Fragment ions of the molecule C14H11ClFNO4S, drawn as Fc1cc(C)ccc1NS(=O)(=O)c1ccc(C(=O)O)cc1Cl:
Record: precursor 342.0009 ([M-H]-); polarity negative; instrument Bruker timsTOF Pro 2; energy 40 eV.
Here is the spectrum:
124.057 100 <C7H7FN->
123.049 20 <C7H6FN->
198.073 20
298.011 19 <C13H10ClFNO2S->
214.044 18
234.049 14
178.067 10
197.065 8
126.995 7 <C6H4ClO->
103.043 5 <C7H5N->
CCS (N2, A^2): 174.1
